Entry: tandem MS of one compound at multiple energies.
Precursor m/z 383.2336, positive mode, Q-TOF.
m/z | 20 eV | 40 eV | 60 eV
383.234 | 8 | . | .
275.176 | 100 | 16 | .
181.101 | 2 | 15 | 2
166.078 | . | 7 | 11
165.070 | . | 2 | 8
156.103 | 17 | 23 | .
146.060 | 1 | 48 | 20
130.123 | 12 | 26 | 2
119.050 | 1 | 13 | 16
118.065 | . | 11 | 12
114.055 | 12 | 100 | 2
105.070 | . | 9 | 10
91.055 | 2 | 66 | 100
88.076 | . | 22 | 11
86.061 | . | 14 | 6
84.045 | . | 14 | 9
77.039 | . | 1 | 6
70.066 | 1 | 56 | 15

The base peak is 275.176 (C16H23N2O2+) when the collision energy is low and 91.055 (C7H7+) when it is high.
ADDUCT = [M+H]+
FRAGMENTS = 275.176 C16H23N2O2+; 181.101 C14H13+; 156.103 C8H14NO2+; 146.060 C9H8NO+; 130.123 C7H16NO+; 119.050 C8H7O+; 118.065 C8H8N+; 114.055 C5H8NO2+
FORMULA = C23H30N2O3
SMILES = CC1CCN(C(=O)NCc2ccccc2COCc2ccccc2)CC(C)O1
NAME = rac-(2R,7S)-N-({2-[(benzyloxy)methyl]phenyl}methyl)-2,7-dimethyl-1,4-oxazepane-4-carboxamide
